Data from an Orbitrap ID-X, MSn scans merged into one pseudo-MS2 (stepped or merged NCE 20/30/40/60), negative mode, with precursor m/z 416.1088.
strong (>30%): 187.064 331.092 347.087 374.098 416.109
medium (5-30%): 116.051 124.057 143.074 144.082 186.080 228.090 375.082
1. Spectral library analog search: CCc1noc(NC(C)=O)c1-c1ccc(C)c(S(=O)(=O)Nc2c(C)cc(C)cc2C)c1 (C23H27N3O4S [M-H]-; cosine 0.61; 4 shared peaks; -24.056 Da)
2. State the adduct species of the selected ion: [M-H]-
3. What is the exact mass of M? 417.1159
4. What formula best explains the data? C20H20FN3O4S
5. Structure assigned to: N-(4-{3-[(4-FLUORO-2-METHYLPHENYL)SULFAMOYL]-4-METHYLPHENYL}-3-METHYL-1,2-OXAZOL-5-YL)ACETAMIDE
6. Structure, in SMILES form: c1cc(-c2c(C)noc2NC(C)=O)cc(S(=O)(=O)Nc2ccc(F)cc2C)c1C
